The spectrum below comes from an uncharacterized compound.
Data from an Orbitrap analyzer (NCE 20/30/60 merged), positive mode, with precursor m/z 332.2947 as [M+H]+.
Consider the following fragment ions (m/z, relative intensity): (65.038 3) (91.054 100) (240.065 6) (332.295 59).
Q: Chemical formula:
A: C22H37NO
Q: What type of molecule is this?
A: Fatty Acyls
Q: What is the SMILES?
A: CCCCCCCCCCCCCCC(=O)NCc1ccccc1
Q: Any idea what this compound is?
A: N-Benzylpentadecanamide
